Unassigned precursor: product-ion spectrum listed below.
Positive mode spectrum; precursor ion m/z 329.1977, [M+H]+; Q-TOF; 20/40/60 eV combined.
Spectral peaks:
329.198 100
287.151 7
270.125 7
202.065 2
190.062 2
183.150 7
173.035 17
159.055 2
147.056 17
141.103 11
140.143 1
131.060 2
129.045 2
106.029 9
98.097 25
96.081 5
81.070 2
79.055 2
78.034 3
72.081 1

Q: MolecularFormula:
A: C18H24N4O2
Q: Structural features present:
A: amide; tertiary amine; pyridine; pyrrolidine
Q: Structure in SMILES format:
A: CC(C)N1CCC(CCNC(=O)c2cc(-c3cccnc3)on2)C1
